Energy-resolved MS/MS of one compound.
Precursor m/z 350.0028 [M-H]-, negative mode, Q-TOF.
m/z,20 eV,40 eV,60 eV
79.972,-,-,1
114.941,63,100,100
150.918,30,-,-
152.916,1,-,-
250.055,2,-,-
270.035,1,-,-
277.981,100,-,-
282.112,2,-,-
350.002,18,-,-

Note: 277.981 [C10H10Cl2NO2S-] is the top peak at low CE, replaced by 114.941 [C4ClS-] once the energy is high.
Q: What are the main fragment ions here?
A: 277.981 C10H10Cl2NO2S-, 150.918 C4HCl2S-, 114.941 C4ClS-
Q: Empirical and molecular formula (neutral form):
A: C13H15Cl2NO4S
Q: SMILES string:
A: O=C(O)CCN(CC1CCCO1)C(=O)c1cc(Cl)sc1Cl
